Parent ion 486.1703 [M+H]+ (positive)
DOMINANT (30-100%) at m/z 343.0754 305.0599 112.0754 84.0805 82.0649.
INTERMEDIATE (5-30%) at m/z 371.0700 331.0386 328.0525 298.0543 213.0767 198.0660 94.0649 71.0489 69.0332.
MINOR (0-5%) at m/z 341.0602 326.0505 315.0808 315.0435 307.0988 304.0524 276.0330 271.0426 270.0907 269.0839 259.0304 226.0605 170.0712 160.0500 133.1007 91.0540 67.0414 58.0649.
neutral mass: 485.1630
candidate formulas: C24H25ClFN5O3 (+0.1 ppm), C26H32NO2PS2 (+3.7 ppm), C17H27F3N5O6P (-4.3 ppm); 152 CHNOPSFCl formulas within 5 ppm
formula: C24H25ClFN5O3
fragments: 343.0754 C17H13ClFN4O+; 305.0599 C14H11ClFN4O+; 112.0754 C6H10NO+; 84.0805 C5H10N+; 82.0649 C5H8N+
name: Afatinib
smiles: C(=CCN(C)C)C(=O)Nc1cc2c(Nc3ccc(F)c(Cl)c3)ncnc2cc1OC1CCOC1
instrument: Orbitrap ID-X
collision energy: NCE 60
